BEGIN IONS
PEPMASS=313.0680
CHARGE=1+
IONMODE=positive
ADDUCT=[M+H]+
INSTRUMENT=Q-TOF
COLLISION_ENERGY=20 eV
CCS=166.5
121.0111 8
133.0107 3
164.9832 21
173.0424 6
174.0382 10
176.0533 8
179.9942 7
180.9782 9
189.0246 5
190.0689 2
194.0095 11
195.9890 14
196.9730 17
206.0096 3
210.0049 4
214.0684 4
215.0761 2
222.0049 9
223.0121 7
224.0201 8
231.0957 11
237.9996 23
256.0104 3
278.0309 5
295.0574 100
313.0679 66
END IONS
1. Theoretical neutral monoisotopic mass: 312.0602
2. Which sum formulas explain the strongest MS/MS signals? 295.0574 C13H15N2O2S2+; 237.9996 C10H8NO2S2+; 195.9890 C8H6NOS2+; 194.0095 C9H8NS2+; 174.0382 C10H8NS+
3. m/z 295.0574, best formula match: C13H15N2O2S2+
4. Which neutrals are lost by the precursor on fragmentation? H2O (water) to 295.0574
5. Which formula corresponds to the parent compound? C13H16N2O3S2
6. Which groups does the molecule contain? alcohol; sulfonamide; benzene ring; thiazole
7. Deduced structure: Cc1nc(S(=O)(=O)NCC(C)O)c(-c2ccccc2)s1
